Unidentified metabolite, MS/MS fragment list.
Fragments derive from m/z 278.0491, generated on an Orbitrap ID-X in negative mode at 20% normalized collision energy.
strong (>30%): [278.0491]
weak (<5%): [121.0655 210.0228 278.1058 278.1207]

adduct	[M-H]-
formula	C13H13NO4S
smiles	Cc1ccc(S(=O)(=O)NC(=O)c2ccco2)cc1C
